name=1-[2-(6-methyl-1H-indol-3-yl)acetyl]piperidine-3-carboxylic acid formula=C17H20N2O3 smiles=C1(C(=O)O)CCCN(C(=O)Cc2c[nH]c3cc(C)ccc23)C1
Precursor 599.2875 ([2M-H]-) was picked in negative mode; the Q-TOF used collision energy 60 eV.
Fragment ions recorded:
mz:128.071, intensity:100, ann:C6H10NO2-; mz:142.066, intensity:4, ann:C10H8N-; mz:170.061, intensity:7, ann:C11H8NO-; mz:255.150, intensity:12, ann:C16H19N2O-; mz:299.139, intensity:3, ann:C17H19N2O3-
